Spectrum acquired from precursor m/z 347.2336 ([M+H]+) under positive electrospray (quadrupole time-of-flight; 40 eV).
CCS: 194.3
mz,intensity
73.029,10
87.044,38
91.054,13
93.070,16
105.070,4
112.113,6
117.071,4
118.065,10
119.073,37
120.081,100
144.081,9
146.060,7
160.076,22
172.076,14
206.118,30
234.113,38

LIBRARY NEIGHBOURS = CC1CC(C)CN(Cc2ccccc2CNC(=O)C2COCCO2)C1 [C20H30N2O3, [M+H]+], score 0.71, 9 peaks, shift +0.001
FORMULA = C20H30N2O3
DIAGNOSTIC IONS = 91.054 = benzyl/tropylium
SMILES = CC1CC(C)CN(Cc2ccc(CNC(=O)C3COCCO3)cc2)C1
